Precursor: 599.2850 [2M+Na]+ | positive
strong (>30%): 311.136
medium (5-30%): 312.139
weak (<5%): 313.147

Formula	C16H20N2O3
Fragments	311.136 C16H20N2NaO3+
Instrument	Bruker timsTOF Pro 2
Collision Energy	60 eV
Ccs	236.7
